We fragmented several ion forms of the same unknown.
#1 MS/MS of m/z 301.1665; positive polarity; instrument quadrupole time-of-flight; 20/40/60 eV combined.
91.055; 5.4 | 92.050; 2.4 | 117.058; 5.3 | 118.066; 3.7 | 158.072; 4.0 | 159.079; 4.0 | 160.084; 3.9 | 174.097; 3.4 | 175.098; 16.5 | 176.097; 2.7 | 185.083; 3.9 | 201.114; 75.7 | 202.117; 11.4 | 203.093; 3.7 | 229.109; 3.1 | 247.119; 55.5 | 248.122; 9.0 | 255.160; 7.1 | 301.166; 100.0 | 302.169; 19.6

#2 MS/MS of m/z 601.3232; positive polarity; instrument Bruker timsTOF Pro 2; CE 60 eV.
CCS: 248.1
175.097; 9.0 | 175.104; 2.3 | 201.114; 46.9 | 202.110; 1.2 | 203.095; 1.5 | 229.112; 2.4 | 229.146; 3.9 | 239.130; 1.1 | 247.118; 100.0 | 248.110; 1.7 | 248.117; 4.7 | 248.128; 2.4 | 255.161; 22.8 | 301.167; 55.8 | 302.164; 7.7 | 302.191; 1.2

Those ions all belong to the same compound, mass 300.1592 from 301.1665 as [M+H]+; 300.1580 from 601.3232 as [2M+H]+.
1. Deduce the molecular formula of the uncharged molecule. C16H20N4O2
2. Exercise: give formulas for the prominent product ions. from the [M+H]+ precursor, 255.160 C15H19N4+; 247.119 C12H15N4O2+; 201.114 C11H13N4+; 175.098 C9H11N4+; 117.058 C8H7N+
3. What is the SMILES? CC(OCC1CC1)C(=O)Nc1cccc(-c2nncn2C)c1
